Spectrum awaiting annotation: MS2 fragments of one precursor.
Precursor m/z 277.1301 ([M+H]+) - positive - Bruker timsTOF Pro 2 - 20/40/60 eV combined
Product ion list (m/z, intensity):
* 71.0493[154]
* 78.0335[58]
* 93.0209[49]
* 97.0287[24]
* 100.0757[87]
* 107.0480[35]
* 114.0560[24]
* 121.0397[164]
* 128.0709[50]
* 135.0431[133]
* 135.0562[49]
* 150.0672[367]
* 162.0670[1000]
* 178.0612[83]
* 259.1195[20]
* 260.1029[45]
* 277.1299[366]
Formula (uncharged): C13H16N4O3
Structural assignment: C1(c2nc(-c3ccncc3OC)no2)OCCC1CN
